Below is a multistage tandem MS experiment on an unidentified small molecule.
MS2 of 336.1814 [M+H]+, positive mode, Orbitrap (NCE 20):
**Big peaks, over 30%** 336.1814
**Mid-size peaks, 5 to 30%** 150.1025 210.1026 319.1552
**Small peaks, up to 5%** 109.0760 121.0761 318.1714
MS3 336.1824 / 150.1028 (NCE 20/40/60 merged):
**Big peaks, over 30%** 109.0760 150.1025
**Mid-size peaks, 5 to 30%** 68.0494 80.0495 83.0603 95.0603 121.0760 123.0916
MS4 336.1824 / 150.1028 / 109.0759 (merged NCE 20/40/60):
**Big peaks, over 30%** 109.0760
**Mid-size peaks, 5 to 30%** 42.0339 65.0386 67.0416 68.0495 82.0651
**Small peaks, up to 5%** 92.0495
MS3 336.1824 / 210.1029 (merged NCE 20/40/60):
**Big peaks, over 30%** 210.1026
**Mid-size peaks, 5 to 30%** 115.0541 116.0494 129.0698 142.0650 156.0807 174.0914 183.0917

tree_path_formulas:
C19H22N5O+, minus C11H10N2O gives C8H12N3+, minus C2H3N gives C6H9N2+
C19H22N5O+, minus C6H10N2O gives C13H12N3+
FORMULA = C19H21N5O
NAME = rac-(3R,4S)-4-(1-methyl-1H-imidazol-4-yl)-1-(4-methylquinoline-2-carbonyl)pyrrolidin-3-amine
SMILES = Cc1cc(C(=O)N2CC(N)C(c3cn(C)cn3)C2)nc2ccccc12
